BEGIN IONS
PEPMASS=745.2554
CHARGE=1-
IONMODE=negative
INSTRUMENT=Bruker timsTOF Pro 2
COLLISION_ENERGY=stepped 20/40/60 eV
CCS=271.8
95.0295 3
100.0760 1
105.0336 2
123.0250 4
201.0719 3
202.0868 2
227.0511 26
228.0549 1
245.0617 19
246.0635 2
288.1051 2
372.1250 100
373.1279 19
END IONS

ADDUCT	[2M-H]-
FORMULA	C20H20FNO5
GROUPS	carboxylic acid, amide, benzene ring, morpholine, aryl fluoride
SMILES	O=C(O)CC1CN(C(=O)c2ccccc2OCc2ccc(F)cc2)CCO1
